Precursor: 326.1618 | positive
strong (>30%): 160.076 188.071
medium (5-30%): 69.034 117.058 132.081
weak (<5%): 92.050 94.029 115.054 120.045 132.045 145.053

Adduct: [M+H]+
Neutral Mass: 325.1539
Formula: C17H19N5O2
Fragments: 188.071 C11H10NO2+; 160.076 C10H10NO+; 69.034 C4H5O+
Groups: amide, benzene ring, pyrimidine
Smiles: CN(C)c1ncncc1NC(=O)c1cccc(NC(=O)C2CC2)c1
Instrument: Bruker timsTOF Pro 2
Collision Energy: 40 eV
Ccs: 182.3
